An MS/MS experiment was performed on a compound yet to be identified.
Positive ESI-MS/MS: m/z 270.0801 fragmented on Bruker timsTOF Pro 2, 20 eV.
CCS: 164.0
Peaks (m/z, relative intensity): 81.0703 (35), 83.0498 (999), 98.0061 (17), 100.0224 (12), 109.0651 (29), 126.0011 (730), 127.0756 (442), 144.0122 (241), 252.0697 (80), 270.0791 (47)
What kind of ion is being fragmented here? [M+H]+. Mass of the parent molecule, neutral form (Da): 269.0722. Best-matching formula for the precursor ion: C12H16NO4S+. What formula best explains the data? C12H15NO4S. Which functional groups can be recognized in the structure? carboxylic acid; amide; thiophene. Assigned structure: O=C(CC1CCOCC1)Nc1cc(C(=O)O)cs1.
